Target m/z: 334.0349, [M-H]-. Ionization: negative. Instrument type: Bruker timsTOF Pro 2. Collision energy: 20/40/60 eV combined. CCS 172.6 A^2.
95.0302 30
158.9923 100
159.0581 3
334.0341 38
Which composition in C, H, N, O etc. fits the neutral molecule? C16H11F2NO3S. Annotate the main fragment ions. 158.9923 C6H4FO2S-, 95.0302 C6H4F-. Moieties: sulfone; benzene ring; aryl fluoride. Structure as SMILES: O=S(=O)(Cc1coc(-c2ccc(F)cc2)n1)c1ccc(F)cc1.
